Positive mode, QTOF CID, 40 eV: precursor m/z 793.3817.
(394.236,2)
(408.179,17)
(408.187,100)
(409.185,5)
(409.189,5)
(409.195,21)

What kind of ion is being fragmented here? [2M+Na]+
Formula: C19H26F3N3O2
Ion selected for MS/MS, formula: C38H52F6N6NaO4+
